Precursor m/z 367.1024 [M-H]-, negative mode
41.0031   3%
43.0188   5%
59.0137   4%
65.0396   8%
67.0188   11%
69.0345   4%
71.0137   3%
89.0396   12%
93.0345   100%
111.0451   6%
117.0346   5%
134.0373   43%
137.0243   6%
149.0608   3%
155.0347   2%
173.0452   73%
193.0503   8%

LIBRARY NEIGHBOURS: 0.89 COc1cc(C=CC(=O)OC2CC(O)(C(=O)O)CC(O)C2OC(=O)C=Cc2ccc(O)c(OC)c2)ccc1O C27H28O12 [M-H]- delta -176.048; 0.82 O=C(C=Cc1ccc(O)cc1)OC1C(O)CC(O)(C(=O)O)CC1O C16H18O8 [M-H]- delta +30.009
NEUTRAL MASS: 368.1107
CANDIDATE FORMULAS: C13H20Cl2F2N6 (+0.6 ppm), C17H20O9 (-2.9 ppm), C11H24ClF2N2O5P (+4.7 ppm); 67 CHNOPSFCl formulas within 5 ppm
FORMULA: C17H20O9
FRAGMENTS: 173.0452 C7H9O5-; 134.0373 C8H6O2-; 93.0345 C6H5O-; 89.0396 C7H5-; 67.0188 C4H3O-
NP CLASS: Shikimates and Phenylpropanoids / Phenylpropanoids (C6-C3) / Cinnamic acids and derivatives
GROUPS: carboxylic acid, ester, phenol, alcohol, methoxy, benzene ring
NAME: 4-Feruloylquinic acid
SMILES: COc1cc(C=CC(=O)OC2C(O)CC(O)(C(=O)O)CC2O)ccc1O
REPORTED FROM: Coffea canephora, Coffea arabica
INSTRUMENT: Orbitrap ID-X, MSn scans merged into one pseudo-MS2
COLLISION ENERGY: merged NCE 20/30/40/60
